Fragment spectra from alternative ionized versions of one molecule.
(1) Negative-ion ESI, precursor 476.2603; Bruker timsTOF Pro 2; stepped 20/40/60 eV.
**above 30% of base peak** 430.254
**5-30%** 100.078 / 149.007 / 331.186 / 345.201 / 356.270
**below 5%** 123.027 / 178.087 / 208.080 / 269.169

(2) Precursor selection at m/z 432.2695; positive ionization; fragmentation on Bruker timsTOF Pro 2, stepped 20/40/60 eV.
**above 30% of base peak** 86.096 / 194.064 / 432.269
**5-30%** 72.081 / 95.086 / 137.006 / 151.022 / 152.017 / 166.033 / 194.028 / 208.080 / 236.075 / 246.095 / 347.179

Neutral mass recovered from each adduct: 431.2621 from 476.2603 as [M+HCOO]-; 431.2622 from 432.2695 as [M+H]+.
1. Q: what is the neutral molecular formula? C24H37N3O2S
2. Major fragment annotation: from the [M+H]+ precursor, 347.179 C19H27N2O2S+, 236.075 C12H14NO2S+, 194.064 C10H12NOS+, 152.017 C7H6NOS+, 86.096 C5H12N+
3. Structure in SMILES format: CC(C)NC(=O)CSc1ccccc1C(=O)NCC1(N2CCCCC2)CCCCC1
